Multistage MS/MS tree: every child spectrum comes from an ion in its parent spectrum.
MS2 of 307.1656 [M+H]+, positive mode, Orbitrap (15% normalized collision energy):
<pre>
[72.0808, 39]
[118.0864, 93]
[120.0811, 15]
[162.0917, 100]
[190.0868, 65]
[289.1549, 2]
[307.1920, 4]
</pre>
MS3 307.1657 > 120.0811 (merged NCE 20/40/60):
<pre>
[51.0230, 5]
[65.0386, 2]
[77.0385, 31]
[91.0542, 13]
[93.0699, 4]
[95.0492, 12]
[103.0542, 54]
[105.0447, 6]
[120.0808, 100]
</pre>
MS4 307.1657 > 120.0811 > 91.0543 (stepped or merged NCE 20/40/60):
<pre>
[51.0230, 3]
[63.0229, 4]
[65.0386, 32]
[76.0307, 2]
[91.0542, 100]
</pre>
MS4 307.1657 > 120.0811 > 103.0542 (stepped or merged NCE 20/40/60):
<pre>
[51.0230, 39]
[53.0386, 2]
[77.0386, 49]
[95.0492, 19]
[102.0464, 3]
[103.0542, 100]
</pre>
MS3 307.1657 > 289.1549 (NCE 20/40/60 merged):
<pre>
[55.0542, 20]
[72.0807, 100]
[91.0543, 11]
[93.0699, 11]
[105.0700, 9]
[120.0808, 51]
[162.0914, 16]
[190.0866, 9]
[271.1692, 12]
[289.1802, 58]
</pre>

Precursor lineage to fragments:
C16H23N2O4+ -(C8H13NO4)-> C8H10N+ -(CH3N)-> C7H7+
C16H23N2O4+ -(C8H13NO4)-> C8H10N+ -(H3N)-> C8H7+
C16H23N2O4+ -(H2O)-> C16H21N2O3+
FORMULA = C16H22N2O4
CLASS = Organic acids and derivatives > Carboxylic acids and derivatives > Amino acids, peptides, and analogues
SMILES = CC(=O)NC(Cc1ccccc1)C(=O)NC(C(=O)O)C(C)C
NAME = acetyl-phenylalanylvaline
